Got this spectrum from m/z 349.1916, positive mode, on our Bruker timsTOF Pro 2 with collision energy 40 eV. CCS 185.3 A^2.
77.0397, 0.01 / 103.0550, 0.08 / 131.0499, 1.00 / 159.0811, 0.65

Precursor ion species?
[M+H]+
Molecule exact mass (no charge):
348.1838
Formula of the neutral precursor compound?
C22H24N2O2
Formula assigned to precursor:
C22H25N2O2+
Any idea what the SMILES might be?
CC(=O)N1CCCN(C(=O)c2ccc(C3CCC3)cc2)c2ccccc21
